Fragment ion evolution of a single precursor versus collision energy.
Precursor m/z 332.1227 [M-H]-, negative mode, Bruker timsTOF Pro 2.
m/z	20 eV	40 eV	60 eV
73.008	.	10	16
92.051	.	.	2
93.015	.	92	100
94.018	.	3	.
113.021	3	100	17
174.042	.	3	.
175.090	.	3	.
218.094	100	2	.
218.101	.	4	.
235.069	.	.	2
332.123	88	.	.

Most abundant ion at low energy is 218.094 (C11H12N3O2-); at high energy it is 93.015 (C6H2F-).
Q: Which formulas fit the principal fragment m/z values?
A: 218.094 C11H12N3O2-; 113.021 C6H3F2-; 93.015 C6H2F-; 73.008 C6H-
Q: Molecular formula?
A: C17H17F2N3O2
Q: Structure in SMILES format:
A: CN(C)Cc1ccc(C(N)=O)cc1NC(=O)c1cc(F)ccc1F
Q: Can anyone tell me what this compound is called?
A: 3-(2,5-difluorobenzamido)-4-[(dimethylamino)methyl]benzamide
